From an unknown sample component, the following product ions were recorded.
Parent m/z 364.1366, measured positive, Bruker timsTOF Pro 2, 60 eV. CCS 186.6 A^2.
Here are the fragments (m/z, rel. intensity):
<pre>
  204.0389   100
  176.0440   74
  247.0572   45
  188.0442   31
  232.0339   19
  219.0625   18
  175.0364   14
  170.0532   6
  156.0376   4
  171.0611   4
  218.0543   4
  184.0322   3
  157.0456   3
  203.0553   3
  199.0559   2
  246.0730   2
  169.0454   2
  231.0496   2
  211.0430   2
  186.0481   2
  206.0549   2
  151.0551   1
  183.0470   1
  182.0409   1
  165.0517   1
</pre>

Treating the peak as [M+H]+ leaves a neutral of 364.1366 - 1.0073 = 363.1293 Da.
Elemental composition C19H19F2NO4 (+3.1 ppm, RDBE 10), picked from 93 formulas within 10 ppm.
Going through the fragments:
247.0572 C14H9F2O2+, loss of C5H11NO2
232.0339 C13H6F2O2+, loss of C6H14NO2
219.0625 C13H9F2O+, loss of C6H11NO3
218.0543 C13H8F2O+, loss of C6H12NO3
204.0389 C12H6F2O+, loss of C7H14NO3
188.0442 C12H6F2+, loss of C7H14NO4
176.0440 C11H6F2+, loss of C8H14NO4
175.0364 C11H5F2+, loss of C8H15NO4
170.0532 C12H7F+, loss of C7H13FNO4
Our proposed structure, COc1ccc(-c2ccc(C(=O)NC3(CO)CCOC3)c(F)c2)c(F)c1, matches the formula C19H19F2NO4.
